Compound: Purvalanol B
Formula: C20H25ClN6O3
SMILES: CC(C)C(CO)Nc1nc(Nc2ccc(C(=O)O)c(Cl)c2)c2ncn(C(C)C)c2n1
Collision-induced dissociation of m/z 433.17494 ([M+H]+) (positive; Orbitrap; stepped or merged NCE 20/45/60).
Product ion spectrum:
  m/z 305.05482, intensità 100
  m/z 433.17525, intensità 68
  m/z 261.06481, intensità 26
  m/z 288.02821, intensità 19
  m/z 287.04423, intensità 16
  m/z 244.03847, intensità 15
  m/z 347.10170, intensità 15
  m/z 317.05478, intensità 10
